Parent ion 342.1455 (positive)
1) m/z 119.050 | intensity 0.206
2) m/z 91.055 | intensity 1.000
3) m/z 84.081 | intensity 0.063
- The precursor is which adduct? [M+H]+
- Predicted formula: C18H19N3O4
- Note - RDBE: 11
- SMILES: C1CC(n2cc(C(=O)O)cn2)CCN1C(=O)C1COc2ccccc21
- Instrument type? Bruker timsTOF Pro 2
- Energy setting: 60 eV
- CCS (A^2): 183.2
